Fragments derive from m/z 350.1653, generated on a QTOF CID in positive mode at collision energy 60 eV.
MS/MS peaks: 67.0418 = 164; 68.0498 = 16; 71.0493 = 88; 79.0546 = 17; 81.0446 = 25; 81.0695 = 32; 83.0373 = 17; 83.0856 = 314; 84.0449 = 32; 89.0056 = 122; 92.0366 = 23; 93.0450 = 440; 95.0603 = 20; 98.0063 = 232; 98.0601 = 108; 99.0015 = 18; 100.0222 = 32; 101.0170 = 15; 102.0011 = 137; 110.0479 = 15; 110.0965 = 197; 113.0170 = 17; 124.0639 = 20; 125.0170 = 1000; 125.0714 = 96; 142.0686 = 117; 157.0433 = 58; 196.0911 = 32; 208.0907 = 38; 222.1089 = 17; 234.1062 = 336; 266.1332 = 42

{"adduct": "[M+H]+", "neutral_mass": "349.1572", "precursor_ion": "C16H24N5O2S+", "fragments": "234.1062 C12H16N3S+; 125.0170 C5H5N2S+; 93.0450 C5H5N2+; 83.0856 C6H11+; 67.0418 C4H5N+", "formula": "C16H23N5O2S", "rdbe": "8", "groups": "methoxy, aniline nitrogen, pyrrolidine", "smiles": "COC1CC(c2nc(C)no2)N(c2nc(C3CCCCC3)ns2)C1"}
